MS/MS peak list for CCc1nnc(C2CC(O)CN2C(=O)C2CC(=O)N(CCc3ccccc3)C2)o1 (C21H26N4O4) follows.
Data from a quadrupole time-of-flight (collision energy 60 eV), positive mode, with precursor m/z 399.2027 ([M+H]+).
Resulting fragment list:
<77.0395, 7> C6H5+
<79.0557, 8> C6H7+
<86.0613, 24> C4H8NO+
<99.0563, 4> C4H7N2O+
<103.0552, 8> C8H7+
<105.0709, 100> C8H9+
<125.0720, 6> C6H9N2O+
<130.0657, 2> C9H8N+
<134.0980, 4> C9H12N+
<149.0717, 4> C8H9N2O+
<188.1095, 2> C12H14NO+
